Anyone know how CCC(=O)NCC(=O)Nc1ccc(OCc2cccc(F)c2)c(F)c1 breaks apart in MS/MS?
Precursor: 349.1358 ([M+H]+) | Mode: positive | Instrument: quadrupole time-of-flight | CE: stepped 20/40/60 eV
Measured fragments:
# major (above 30% of base peak)
86.0598 [C4H8NO+]; 114.0562 [C5H8NO2+]; 127.0440; 236.0898 [C13H12F2NO+]
# moderate (5-30%)
109.0437 [C7H6F+]; 126.0344; 191.0656 [C12H9F2+]; 293.1091 [C15H15F2N2O2+]
CCS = 191.7
